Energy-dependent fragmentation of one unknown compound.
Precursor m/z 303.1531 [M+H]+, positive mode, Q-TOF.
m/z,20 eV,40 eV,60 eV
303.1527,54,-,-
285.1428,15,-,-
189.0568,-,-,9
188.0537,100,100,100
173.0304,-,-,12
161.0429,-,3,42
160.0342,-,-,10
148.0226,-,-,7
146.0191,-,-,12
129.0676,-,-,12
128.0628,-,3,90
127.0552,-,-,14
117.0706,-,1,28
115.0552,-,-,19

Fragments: 285.1428 C17H21N2S+, 188.0537 C11H10NS+, 173.0304 C10H7NS+, 128.0628 C10H8+, 127.0552 C10H7+, 117.0706 C9H9+, 115.0552 C9H7+
Formula: C17H22N2OS
Smiles: Cc1ncsc1-c1ccc(CN2CCCC(C)(O)C2)cc1
Name: 3-methyl-1-{[4-(4-methyl-1,3-thiazol-5-yl)phenyl]methyl}piperidin-3-ol
